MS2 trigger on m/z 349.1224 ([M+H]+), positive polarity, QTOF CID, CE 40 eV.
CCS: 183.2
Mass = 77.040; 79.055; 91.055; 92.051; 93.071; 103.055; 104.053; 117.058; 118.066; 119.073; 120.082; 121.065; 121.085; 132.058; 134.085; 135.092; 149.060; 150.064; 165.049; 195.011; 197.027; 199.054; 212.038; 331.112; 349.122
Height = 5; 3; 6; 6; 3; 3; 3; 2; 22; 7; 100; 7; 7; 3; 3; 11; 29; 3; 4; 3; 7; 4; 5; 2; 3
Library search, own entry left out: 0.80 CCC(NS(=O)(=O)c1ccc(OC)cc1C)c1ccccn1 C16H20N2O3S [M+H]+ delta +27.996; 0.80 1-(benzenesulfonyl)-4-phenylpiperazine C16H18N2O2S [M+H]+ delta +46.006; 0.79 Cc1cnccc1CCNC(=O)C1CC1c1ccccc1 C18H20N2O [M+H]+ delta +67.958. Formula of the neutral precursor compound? C17H20N2O4S. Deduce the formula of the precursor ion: C17H21N2O4S+. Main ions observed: 197.027 C9H9O3S+, 149.060 C9H9O2+, 135.092 C8H11N2+, 121.065 C8H9O+, 120.082 C8H10N+, 118.066 C8H8N+, 92.051 C6H6N+, 91.055 C7H7+. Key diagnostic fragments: 77.040 = phenyl. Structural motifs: carboxylic acid, sulfonamide, benzene ring, pyridine. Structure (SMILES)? CCc1cccnc1CNS(=O)(=O)c1cc(C(=O)O)cc(C)c1C.
